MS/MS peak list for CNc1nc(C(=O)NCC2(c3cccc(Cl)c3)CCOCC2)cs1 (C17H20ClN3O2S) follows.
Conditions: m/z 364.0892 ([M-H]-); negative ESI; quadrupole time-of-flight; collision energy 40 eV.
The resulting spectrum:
> 79.030 <0.17>
> 96.033 <0.16>
> 97.995 <0.39>
> 113.017 <1.00>
> 195.058 <0.17>
> 308.050 <0.76>
> 349.066 <0.60>
> 364.091 <0.35>
Ion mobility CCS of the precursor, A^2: 188.0
